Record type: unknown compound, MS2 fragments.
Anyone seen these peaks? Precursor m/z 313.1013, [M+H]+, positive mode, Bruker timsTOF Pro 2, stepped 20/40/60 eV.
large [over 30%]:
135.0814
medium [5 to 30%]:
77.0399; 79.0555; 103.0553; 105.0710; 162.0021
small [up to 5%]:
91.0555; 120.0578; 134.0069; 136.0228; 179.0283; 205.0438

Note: [M+H]+ assumed; M = 313.1013 - 1.0073 = 312.0940 Da.
56 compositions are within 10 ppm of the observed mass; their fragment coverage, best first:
C14H17FN2O3S -1.2 ppm, 100%
C17H16N2O2S +2.5 ppm, 100%
C12H17ClN6S +5.2 ppm, 100%
Fragment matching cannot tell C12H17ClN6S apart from C17H16N2O2S; the correct formula is C17H16N2O2S (+2.5 ppm, RDBE 11).
Identify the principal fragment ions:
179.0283 C8H7N2OS+, loss of C9H10O
162.0021 C8H4NOS+, loss of C9H13NO
135.0814 C9H11O+, loss of C8H6N2OS
134.0069 C7H4NS+, loss of C10H13NO2
120.0578 C8H8O+, loss of C9H9N2OS
105.0710 C8H9+, loss of C9H8N2O2S
103.0553 C8H7+, loss of C9H10N2O2S
79.0555 C6H7+, loss of C11H10N2O2S
77.0399 C6H5+, loss of C11H12N2O2S; phenyl
The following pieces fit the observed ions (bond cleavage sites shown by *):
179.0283 *NC(=O)c1ccc2ncsc2c1
162.0021 *C(=O)c1ccc2ncsc2c1
135.0814 *C(C)c1ccccc1OC
134.0069 *c1ccc2ncsc2c1
Formula C17H16N2O2S - structure COc1ccccc1C(C)NC(=O)c1ccc2ncsc2c1.
